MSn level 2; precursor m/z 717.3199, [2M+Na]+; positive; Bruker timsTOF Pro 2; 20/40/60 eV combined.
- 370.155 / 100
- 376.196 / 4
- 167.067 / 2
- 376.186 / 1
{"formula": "C18H22FN3O3", "rdbe": "9"}
